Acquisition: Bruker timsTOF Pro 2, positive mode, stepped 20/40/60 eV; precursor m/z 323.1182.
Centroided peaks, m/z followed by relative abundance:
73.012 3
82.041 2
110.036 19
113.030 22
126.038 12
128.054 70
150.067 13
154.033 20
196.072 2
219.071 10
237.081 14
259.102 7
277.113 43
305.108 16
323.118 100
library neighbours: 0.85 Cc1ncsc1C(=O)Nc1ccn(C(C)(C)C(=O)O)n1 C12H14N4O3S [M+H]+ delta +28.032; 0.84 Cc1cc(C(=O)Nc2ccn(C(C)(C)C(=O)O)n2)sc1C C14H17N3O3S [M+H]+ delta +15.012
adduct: [M+H]+
formula: C14H18N4O3S
precursor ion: C14H19N4O3S+
fragments: 277.113 C13H17N4OS+, 128.054 C6H10NS+, 113.030 C5H7NS+
groups: carboxylic acid, amide, pyrazole, thiazole
name: 2-[3-(2-ethyl-4-methyl-1,3-thiazole-5-amido)-1H-pyrazol-1-yl]-2-methylpropanoic acid
smiles: CCc1nc(C)c(C(=O)Nc2ccn(C(C)(C)C(=O)O)n2)s1
